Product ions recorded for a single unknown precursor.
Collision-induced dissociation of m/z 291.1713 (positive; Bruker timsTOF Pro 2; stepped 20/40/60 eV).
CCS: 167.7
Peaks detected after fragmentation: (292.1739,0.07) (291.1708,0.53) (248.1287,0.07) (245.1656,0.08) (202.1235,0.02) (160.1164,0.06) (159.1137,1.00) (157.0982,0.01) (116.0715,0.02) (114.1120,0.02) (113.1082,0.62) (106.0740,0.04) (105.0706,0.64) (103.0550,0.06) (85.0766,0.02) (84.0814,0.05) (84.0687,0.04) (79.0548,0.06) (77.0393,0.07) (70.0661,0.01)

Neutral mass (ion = [M+H]+): 291.1713 - 1.0073 = 290.1640 Da.
Exam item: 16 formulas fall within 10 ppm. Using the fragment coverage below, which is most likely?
C16H22N2O3 +3.4 ppm, 95%
C10H23N6O2P +6.9 ppm, 93%
C9H19FN8O2 +8.7 ppm, 93%
Equal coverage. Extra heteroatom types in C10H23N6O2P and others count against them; C16H22N2O3 stands (+3.4 ppm, RDBE 7).
Sub-formulas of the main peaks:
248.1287 C14H18NO3+, loss of C2H5N
245.1656 C15H21N2O+, loss of formic acid (or H2O + CO) (CH2O2)
159.1137 C7H15N2O2+, loss of C9H8O
113.1082 C6H13N2+, loss of C10H10O3
105.0706 C8H9+, loss of C8H14N2O3
Structure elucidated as C(C)(C(=O)O)N1CCN(C(=O)Cc2ccc(C)cc2)CC1; its formula is C16H22N2O3.
